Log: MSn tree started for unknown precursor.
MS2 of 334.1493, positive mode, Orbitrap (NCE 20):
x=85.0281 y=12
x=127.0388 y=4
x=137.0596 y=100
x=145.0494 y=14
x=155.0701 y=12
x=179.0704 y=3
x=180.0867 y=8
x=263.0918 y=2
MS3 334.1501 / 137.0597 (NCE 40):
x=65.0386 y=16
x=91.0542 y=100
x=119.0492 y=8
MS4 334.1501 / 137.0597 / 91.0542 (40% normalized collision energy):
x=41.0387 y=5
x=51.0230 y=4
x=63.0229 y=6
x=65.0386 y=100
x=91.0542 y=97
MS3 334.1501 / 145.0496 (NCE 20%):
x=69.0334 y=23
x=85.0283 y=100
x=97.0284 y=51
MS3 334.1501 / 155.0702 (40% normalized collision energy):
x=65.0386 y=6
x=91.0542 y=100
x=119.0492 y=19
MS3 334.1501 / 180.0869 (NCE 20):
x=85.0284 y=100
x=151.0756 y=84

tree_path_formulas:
C14H24NO8+, minus C6H15NO6 gives C8H9O2+, minus CH2O2 gives C7H7+
C14H24NO8+, minus C8H15NO4 gives C6H9O4+
C14H24NO8+, minus C6H13NO5 gives C8H11O3+
Question: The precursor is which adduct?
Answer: [M+NH4]+
Question: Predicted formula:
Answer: C14H20O8
Question: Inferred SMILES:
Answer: OCCc1ccc(OC2OC(CO)C(O)C(O)C2O)c(O)c1
Question: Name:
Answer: 2-Hydroxy-4-(2-hydroxyethyl)phenyl-beta-D-glucopyranoside
